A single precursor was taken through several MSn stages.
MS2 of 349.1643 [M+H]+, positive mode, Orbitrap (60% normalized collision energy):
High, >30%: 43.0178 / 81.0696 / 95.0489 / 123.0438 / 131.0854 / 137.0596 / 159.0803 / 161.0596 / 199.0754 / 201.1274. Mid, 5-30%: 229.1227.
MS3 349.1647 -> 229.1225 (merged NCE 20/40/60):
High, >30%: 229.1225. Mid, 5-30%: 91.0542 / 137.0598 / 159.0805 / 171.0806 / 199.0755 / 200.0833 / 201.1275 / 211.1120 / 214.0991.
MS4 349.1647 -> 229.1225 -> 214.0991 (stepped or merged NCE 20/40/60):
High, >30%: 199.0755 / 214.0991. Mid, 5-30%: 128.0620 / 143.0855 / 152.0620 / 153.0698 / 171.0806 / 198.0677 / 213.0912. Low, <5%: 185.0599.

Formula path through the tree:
C19H25O6+ -(C4H8O4)-> C15H17O2+ -(CH3)-> C14H14O2+
1. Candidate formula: C19H24O6
2. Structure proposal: CC(=O)OC1CCC(C)C2(C)C(OC(C)=O)c3c(C)coc3C(=O)C12
